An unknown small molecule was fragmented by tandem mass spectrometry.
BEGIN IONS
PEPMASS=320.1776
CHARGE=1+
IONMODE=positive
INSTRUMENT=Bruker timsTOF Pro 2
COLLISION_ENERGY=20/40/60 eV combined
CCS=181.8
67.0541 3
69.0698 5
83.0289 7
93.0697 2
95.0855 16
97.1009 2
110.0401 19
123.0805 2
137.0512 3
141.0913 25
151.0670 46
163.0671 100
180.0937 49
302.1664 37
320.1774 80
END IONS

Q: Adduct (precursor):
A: [M+H]+
Q: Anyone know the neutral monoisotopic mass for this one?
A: 319.1696
Q: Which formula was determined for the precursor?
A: C17H23FN3O2+
Q: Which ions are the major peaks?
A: 302.1664 C17H21FN3O+; 180.0937 C9H11FN3+; 163.0671 C9H8FN2+; 151.0670 C8H8FN2+; 141.0913 C8H13O2+
Q: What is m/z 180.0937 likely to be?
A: C9H11FN3+
Q: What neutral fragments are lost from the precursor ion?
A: H2O (water) to 302.1664
Q: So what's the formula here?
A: C17H22FN3O2
Q: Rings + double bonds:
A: 8
Q: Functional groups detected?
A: amide; benzene ring; imidazole; aryl fluoride
Q: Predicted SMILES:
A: CC1(C)CC(C(=O)NCCc2nc3cc(F)ccc3[nH]2)CCO1
